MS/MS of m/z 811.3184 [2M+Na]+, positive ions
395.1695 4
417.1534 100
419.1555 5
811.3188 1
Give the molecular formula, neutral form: C21H22N4O4. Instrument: Bruker timsTOF Pro 2. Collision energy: 20 eV. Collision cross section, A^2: 274.2.
